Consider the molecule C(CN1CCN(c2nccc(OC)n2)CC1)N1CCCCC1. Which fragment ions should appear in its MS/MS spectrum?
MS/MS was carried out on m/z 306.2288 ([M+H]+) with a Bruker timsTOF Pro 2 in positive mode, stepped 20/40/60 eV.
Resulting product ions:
s above 30% of base peak: 112.113 [C7H14N+], 178.098 [C9H12N3O+], 221.141 [C11H17N4O+], 306.230 [C16H28N5O+]
m 5-30%: 152.082 [C7H10N3O+]
w below 5%: 109.040 [C5H5N2O+], 150.067 [C7H8N3O+], 192.101 [C9H12N4O+], 150.103 [C8H12N3+], 138.067 [C6H8N3O+]
